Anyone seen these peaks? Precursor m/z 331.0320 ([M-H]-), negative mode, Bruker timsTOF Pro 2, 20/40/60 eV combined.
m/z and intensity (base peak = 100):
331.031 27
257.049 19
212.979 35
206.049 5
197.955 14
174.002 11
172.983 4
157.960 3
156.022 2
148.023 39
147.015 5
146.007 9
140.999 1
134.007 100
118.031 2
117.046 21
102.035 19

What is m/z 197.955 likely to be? C8H3ClO2S-
Single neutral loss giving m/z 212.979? C7H6N2
Top-ranked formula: C16H13ClN2O2S
Tentative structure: COc1ccc(Cl)c(NC(=O)CSc2ccc(C#N)cc2)c1
